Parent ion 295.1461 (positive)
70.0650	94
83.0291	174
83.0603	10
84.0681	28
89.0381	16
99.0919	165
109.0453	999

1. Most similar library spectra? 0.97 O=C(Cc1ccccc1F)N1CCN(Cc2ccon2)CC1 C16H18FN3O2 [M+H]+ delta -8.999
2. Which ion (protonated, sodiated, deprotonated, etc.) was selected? [M+H]+
3. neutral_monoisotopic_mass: 294.1380
4. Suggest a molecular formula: C15H19FN2O3
5. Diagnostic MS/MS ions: 109.0453 = fluorobenzyl
6. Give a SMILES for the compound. O=C(O)CCN1CCN(C(=O)Cc2ccccc2F)CC1
7. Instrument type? Bruker timsTOF Pro 2
8. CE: 60 eV
9. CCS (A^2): 167.7
